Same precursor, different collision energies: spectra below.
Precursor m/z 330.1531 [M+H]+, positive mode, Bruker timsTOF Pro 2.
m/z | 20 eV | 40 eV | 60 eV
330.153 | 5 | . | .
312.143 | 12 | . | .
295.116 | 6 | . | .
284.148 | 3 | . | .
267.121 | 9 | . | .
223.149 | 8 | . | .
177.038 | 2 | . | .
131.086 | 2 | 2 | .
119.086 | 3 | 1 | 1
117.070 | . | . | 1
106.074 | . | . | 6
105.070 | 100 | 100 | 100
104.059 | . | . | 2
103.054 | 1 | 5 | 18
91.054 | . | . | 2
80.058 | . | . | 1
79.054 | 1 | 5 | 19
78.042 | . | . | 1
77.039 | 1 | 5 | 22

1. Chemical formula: C19H23NO2S
2. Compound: N-[2-(2-methylphenyl)ethyl]-2-[(3-methylphenyl)methanesulfinyl]acetamide
3. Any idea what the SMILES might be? c1(CS(=O)CC(=O)NCCc2ccccc2C)cccc(C)c1
